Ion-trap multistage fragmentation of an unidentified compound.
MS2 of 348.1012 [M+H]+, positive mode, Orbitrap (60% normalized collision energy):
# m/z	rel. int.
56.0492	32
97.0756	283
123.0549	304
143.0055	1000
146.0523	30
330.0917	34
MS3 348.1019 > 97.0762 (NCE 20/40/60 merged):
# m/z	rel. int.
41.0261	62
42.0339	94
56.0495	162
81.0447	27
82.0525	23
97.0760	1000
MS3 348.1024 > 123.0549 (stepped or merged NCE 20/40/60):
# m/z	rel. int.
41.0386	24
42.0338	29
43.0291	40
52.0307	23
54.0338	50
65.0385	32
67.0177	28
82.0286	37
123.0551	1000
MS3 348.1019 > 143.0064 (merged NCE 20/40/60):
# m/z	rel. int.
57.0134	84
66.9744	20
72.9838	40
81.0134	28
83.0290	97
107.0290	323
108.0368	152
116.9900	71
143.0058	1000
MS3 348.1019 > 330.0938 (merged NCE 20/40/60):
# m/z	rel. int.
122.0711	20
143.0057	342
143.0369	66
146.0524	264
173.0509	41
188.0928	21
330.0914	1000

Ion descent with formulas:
C16H16ClFN5O+ -(C11H7ClFN3O)-> C5H9N2+
C16H16ClFN5O+ -(C10H9ClFN3)-> C6H7N2O+
C16H16ClFN5O+ -(C9H11N5O)-> C7H5ClF+
C16H16ClFN5O+ -(H2O)-> C16H14ClFN5+
formula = C16H15ClFN5O
smiles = Cc1nn(C)cc1C(=O)Nc1ccn(Cc2c(F)cccc2Cl)n1
